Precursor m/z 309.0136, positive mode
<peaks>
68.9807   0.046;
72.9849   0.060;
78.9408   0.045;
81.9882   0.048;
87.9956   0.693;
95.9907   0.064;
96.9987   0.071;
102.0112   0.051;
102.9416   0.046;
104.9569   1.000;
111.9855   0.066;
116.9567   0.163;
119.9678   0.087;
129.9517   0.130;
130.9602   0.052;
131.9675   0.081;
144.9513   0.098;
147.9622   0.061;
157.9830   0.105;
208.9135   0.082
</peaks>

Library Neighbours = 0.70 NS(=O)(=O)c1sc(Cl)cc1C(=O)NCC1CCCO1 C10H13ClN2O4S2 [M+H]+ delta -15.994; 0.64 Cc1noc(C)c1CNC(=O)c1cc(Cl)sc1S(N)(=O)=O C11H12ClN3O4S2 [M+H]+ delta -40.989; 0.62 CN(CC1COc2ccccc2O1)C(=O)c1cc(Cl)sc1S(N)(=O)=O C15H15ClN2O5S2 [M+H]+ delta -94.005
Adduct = [M+H]+
Formula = C10H13ClN2O3S2
Fragments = 157.9830 C6H5ClNS+; 144.9513 C5H2ClOS+; 116.9567 C4H2ClS+
Groups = amide, sulfonamide, thiophene, aryl chloride
Smiles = CN(CC1CC1)C(=O)c1cc(Cl)sc1S(N)(=O)=O
Instrument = Bruker timsTOF Pro 2
Collision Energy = 60 eV
Ccs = 161.3
